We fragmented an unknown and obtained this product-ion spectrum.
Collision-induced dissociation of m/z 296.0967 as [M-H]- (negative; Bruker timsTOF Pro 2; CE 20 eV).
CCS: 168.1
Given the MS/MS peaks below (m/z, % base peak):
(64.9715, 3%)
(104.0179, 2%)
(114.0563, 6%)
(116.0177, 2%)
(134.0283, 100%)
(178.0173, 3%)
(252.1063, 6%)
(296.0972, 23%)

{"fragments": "252.1063 C13H18NO2S-, 134.0283 C4H8NO2S-, 114.0563 C5H8NO2-, 64.9715 HO2S-", "formula": "C14H19NO4S", "smiles": "CC1(C(=O)O)CN(S(=O)(=O)CC(C)c2ccccc2)C1"}
